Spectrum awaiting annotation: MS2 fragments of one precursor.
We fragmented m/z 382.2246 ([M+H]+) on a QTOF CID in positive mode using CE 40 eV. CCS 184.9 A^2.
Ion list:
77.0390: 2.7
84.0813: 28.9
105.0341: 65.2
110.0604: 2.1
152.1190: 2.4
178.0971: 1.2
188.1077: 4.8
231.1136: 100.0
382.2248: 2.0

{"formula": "C21H27N5O2", "groups": "amide; urea; benzene ring; piperidine; imidazole", "smiles": "O=C(NC1CCN(C(=O)c2ccccc2)CC1)N1CCC(n2ccnc2)CC1"}
